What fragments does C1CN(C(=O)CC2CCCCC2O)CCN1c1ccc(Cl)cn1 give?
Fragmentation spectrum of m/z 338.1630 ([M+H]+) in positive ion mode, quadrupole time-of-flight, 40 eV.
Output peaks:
mz,intensity,formula
224.059,88,C10H11ClN3O+
198.080,584,C9H13ClN3+
182.049,58,C8H9ClN3+
181.053,117,C9H10ClN2+
155.038,999,C7H8ClN2+
95.086,256,C7H11+
81.071,96,C6H9+
79.055,40,C6H7+
Ion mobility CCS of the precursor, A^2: 184.1
